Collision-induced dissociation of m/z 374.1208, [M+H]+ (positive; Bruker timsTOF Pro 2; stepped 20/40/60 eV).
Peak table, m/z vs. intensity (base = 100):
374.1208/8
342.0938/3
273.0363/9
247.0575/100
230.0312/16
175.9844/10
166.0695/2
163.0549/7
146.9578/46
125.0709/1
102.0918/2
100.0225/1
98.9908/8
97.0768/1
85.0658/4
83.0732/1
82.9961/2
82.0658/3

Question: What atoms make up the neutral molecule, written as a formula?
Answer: C15H23N3O4S2
Question: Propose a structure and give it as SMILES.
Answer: C1(OC)CC(NC(=O)NCC2CCN(S(=O)(=O)c3cccs3)C2)C1
